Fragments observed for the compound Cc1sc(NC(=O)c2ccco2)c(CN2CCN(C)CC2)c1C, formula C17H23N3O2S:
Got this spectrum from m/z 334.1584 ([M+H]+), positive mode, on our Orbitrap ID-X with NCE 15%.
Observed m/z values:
5-30%: [166.0322,334.1589]
30-100%: [101.1072,234.0587]
